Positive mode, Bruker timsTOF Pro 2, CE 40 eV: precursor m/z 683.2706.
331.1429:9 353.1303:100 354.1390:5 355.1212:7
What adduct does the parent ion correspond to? [2M+Na]+. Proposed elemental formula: C15H23FN2O3S.
